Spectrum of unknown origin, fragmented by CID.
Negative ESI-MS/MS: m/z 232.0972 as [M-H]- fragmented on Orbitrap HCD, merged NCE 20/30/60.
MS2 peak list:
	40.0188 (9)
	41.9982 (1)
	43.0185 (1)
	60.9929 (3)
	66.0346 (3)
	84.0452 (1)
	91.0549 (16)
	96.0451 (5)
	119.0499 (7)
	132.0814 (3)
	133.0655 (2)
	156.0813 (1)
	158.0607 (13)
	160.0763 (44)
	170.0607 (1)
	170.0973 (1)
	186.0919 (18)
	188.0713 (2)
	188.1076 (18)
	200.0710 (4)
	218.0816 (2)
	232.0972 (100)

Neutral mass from [M-H]-: 232.0972 + 1.0073 = 233.1045 Da.
Mass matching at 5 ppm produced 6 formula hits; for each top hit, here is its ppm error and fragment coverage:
C8H16ClN5O +0.6 ppm, 25%
C7H16N5O2P +1.4 ppm, 70%
C13H15NO3 -3.1 ppm, 100%
C6H12FN7O2 +3.5 ppm, 71%
Note: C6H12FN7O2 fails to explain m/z 170.0973, but C13H15NO3 accounts for it as C12H12N-.
Top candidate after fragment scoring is C13H15NO3 at -3.1 ppm with RDBE 7.
Fragment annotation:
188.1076 C12H14NO-, loss of carbon dioxide (CO2)
186.0919 C12H12NO-, loss of formic acid (or H2O + CO) (CH2O2)
160.0763 C10H10NO-, loss of C3H4O2
158.0607 C10H8NO-, loss of C3H6O2 (methyl acetate or propionic acid)
91.0549 C7H7-, loss of C6H7NO3
Observed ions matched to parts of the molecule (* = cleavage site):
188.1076 *C1CCCN1C(=O)c1cccc(C)c1
186.0919 *C1CCCN1C(=O)c1cccc(C)c1
160.0763 *CCN(*)C(=O)c1cccc(C)c1
158.0607 *CCN(*)C(=O)c1cccc(C)c1
The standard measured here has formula C13H15NO3 and structure Cc1cccc(C(=O)N2CCCC2C(=O)O)c1.
